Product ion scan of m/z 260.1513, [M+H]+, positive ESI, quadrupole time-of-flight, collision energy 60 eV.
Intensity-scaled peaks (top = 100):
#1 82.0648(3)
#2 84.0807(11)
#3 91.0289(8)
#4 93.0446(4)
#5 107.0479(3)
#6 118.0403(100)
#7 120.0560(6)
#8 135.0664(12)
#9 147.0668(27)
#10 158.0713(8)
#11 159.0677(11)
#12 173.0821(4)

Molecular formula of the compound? C13H17N5O
Which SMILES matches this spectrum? CC(=O)N1CCC(CNc2ncnc3[nH]ccc23)C1
